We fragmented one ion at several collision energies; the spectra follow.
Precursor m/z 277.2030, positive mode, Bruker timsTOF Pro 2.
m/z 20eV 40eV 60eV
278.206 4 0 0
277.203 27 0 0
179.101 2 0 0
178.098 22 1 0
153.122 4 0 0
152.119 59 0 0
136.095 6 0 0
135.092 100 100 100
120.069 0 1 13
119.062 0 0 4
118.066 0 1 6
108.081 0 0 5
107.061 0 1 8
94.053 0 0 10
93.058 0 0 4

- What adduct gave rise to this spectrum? [M+H]+
- Exercise: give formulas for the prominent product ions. 178.098 C9H12N3O+; 152.119 C8H14N3+; 135.092 C8H11N2+; 120.069 C7H8N2+; 94.053 C5H6N2+
- Candidate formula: C15H24N4O
- Connectivity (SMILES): O=C(NCc1cn2c(n1)CCCC2)NCC1CCCC1
- Compound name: 3-(cyclopentylmethyl)-1-({5H,6H,7H,8H-imidazo[1,2-a]pyridin-2-yl}methyl)urea
